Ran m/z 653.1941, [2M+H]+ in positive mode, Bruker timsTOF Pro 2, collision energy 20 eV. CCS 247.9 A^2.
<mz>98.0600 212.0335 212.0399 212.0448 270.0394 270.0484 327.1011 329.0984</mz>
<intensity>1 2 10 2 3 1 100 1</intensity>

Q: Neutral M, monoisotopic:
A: 326.0936
Q: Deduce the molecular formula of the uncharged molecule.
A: C14H18N2O5S
Q: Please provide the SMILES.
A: C=CCNC(=O)COC(=O)c1ccc(S(=O)(=O)N(C)C)cc1
